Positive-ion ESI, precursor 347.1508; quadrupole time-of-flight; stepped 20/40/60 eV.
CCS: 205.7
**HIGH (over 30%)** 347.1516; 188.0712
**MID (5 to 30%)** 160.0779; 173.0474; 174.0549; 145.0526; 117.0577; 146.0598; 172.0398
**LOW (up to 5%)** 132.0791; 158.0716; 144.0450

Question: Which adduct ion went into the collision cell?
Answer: [M+H]+
Question: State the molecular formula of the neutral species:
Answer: C20H18N4O2
Question: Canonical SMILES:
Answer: CC1(C)C(=O)Nc2ccc(C(=O)Nc3ccc(-c4c[nH]cn4)cc3)cc21
